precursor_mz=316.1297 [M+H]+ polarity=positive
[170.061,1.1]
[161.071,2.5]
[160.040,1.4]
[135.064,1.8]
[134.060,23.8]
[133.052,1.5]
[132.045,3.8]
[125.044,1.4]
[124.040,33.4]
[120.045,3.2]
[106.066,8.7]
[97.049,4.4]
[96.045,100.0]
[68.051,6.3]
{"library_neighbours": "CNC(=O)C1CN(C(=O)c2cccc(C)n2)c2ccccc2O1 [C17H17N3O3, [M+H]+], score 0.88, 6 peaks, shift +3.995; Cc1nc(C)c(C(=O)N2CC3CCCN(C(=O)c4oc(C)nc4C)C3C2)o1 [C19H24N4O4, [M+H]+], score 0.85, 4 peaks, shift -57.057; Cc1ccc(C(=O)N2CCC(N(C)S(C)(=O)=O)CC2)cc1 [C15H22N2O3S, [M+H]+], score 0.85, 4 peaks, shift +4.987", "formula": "C16H17N3O4", "smiles": "c1(C)nc(C)oc1C(=O)N1CC(C(=O)NC)Oc2ccccc21", "instrument": "Bruker timsTOF Pro 2", "collision_energy": "40 eV", "ccs": "172.3"}
